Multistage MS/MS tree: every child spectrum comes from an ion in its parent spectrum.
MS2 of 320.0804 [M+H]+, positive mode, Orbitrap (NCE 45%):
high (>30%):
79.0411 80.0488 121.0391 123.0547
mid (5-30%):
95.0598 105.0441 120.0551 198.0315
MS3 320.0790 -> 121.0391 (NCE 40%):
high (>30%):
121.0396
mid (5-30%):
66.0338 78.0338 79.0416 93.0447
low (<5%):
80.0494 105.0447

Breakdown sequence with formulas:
C15H15ClN3O3+ -(C9H10ClNO2)-> C6H5N2O+
formula	C15H14ClN3O3
smiles	COc1cc(Cl)c(C=NNC(=O)c2ccncc2)cc1OC
